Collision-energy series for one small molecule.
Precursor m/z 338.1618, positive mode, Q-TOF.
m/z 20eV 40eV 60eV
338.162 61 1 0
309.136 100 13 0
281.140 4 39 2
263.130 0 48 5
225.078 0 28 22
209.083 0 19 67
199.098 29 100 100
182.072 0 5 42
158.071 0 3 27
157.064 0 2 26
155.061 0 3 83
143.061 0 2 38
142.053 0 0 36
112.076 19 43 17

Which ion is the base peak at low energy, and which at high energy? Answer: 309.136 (C17H17N4O2+) and 199.098 (C11H11N4+), respectively.
Which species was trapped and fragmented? [M+H]+. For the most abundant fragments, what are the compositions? 309.136 C17H17N4O2+; 281.140 C16H17N4O+; 263.130 C16H15N4+; 225.078 C12H9N4O+; 209.083 C12H9N4+; 199.098 C11H11N4+; 182.072 C11H8N3+; 158.071 C9H8N3+. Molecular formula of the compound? C18H19N5O2. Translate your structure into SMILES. O=C(Nc1cc(C)n(-c2cccc(C#N)c2)n1)C1(C)CCC(=O)NC1.
